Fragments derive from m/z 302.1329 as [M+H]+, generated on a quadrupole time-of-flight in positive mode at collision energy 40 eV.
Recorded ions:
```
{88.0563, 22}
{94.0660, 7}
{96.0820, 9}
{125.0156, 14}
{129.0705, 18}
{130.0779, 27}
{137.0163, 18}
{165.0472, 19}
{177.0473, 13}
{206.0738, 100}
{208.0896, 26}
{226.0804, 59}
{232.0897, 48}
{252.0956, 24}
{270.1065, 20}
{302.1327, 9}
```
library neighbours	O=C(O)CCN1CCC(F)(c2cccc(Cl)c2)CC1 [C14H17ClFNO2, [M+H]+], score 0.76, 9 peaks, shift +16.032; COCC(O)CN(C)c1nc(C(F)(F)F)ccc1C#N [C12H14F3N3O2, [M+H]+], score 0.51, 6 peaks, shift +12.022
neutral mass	301.1245
candidate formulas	C11H14F3N7 (-2.2 ppm), C15H21ClFNO2 (+3.8 ppm), C18H17F2NO (-7.3 ppm), C17H20NO2P (+8.2 ppm); 33 CHNOPSFCl formulas within 10 ppm
formula	C15H21ClFNO2
fragments	232.0897 C11H16ClFNO+, 226.0804 C12H14ClFN+, 130.0779 C10H10+
diagnostic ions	125.0156 = chlorobenzyl
smiles	COCC(O)CN1CCC(F)(c2cccc(Cl)c2)CC1
